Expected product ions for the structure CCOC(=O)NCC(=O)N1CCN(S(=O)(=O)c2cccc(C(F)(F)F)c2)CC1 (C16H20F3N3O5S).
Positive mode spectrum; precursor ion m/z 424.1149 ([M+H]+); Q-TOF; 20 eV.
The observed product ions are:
big peaks: 102.056 [C4H8NO2+], 295.073, 378.073 [C14H15F3N3O4S+], 424.116 [C16H21F3N3O5S+]
mid-size peaks: 130.051 [C5H8NO3+], 297.070
small peaks: 352.094 [C13H17F3N3O3S+], 380.070
